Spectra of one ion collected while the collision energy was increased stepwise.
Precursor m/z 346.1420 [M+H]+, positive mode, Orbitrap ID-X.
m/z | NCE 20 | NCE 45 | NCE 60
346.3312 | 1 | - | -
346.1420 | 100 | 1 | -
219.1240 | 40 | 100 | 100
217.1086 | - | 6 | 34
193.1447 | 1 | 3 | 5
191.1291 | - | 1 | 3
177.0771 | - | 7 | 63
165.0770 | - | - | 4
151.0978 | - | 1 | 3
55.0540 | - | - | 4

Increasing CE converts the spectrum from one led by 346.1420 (C17H21ClN5O+) to one led by 219.1240 (C11H15N4O+).
Formula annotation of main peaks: 219.1240 C11H15N4O+; 217.1086 C11H13N4O+; 177.0771 C8H9N4O+. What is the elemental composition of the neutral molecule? C17H20ClN5O. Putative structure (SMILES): Cc1nc(N2CCCC2)nc(C)c1NC(=O)Nc1ccccc1Cl.
